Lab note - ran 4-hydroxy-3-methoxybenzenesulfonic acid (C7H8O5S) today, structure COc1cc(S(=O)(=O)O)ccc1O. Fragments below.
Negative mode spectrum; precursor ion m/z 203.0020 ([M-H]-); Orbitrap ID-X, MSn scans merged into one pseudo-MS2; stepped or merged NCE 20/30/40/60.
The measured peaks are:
187.978(100.0) = C6H4O5S-
124.016(86.4)
123.009(38.7)
203.001(37.0) = C7H7O5S-
95.014(14.0)
79.957(13.5) = O3S-
41.003(3.7)
51.024(2.7)
68.998(2.6)
